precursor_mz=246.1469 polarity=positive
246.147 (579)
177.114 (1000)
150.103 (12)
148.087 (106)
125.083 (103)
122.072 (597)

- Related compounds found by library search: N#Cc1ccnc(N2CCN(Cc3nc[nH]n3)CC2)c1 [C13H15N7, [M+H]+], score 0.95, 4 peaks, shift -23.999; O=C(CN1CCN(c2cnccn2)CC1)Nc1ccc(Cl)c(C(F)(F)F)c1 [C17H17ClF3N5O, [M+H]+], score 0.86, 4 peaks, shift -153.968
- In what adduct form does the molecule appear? [M+H]+
- Candidate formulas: C8H16FN7O (-1.7 ppm), C11H15N7 (+3.0 ppm), C15H19NO2 (-8.0 ppm); 7 CHNOPSFCl formulas within 10 ppm
- Give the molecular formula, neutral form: C11H15N7
- Which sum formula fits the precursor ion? C11H16N7+
- Main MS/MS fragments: 177.114 C9H13N4+; 148.087 C8H10N3+; 122.072 C6H8N3+
- Which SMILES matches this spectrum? c1ccnc(N2CCN(Cc3nc[nH]n3)CC2)n1
- Name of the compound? 2-{4-[(1H-1,2,4-triazol-3-yl)methyl]piperazin-1-yl}pyrimidine
- MS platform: Bruker timsTOF Pro 2
- CE: 20 eV
- CCS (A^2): 156.2
